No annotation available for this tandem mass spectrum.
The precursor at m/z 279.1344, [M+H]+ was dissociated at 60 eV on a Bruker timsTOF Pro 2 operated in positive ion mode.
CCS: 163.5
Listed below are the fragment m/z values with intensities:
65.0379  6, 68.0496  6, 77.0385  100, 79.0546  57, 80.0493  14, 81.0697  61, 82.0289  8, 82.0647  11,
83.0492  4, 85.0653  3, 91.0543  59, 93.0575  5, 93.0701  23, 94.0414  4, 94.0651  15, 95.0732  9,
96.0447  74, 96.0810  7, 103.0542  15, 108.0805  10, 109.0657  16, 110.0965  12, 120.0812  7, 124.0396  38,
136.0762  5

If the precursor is [M+H]+, then M = 279.1344 - 1.0073 = 278.1271 Da.
Of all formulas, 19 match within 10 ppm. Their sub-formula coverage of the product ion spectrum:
C14H18N2O4 +1.7 ppm, 100%
C12H20F2N2OS +2.5 ppm, 91%
C15H14N6 -3.1 ppm, 90%
C8H19N6O3P +5.4 ppm, 97%
C12H15FN6O -7.2 ppm, 100%
Rather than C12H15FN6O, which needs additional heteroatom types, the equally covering C14H18N2O4 is selected (+1.7 ppm, RDBE 7).
Fragment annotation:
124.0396 C6H6NO2+, loss of C8H13NO2
109.0657 C7H9O+, loss of C7H10N2O3
103.0542 C8H7+, loss of C6H12N2O4
96.0447 C5H6NO+, loss of C9H13NO3
93.0701 C7H9+, loss of C7H10N2O4
91.0543 C7H7+, loss of C7H12N2O4
81.0697 C6H9+, loss of C8H10N2O4
79.0546 C6H7+, loss of C8H12N2O4
77.0385 C6H5+, loss of C8H14N2O4
Give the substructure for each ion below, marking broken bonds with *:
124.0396 *C(=O)Cc1cc(C)on1
96.0447 *Cc1cc(C)on1
It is 6-[2-(5-methyl-1,2-oxazol-3-yl)acetyl]-6-azaspiro[2.5]octane-1-carboxylic acid, C14H18N2O4; SMILES string Cc1cc(CC(=O)N2CCC3(CC2)CC3C(=O)O)no1.
